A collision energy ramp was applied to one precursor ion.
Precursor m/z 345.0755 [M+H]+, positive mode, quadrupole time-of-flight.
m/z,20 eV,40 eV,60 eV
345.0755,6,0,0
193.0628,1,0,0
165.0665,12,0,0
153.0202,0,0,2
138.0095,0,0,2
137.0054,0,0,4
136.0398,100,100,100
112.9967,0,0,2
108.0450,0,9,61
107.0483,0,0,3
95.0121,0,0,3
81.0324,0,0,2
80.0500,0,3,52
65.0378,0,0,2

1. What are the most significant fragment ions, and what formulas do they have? 165.0665 C8H9N2O2+, 136.0398 C7H6NO2+, 108.0450 C6H6NO+, 80.0500 C5H6N+
2. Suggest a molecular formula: C16H13ClN4O3
3. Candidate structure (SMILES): Cc1ccc(C(=O)NCc2nc(-c3ccc(Cl)cc3)no2)c(=O)[nH]1
